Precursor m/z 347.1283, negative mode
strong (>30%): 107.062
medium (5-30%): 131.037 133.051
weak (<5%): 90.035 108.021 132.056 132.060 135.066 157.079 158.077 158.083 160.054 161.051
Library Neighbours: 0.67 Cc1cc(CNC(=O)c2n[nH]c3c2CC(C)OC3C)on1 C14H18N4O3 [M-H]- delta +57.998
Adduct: [M+Cl]-
Neutral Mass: 312.1586
Formula: C17H20N4O2
Smiles: Cc1ccc(NC(=O)NC2CCCOC2c2ccncc2)cn1
Instrument: Bruker timsTOF Pro 2
Collision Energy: 60 eV
Ccs: 263.1
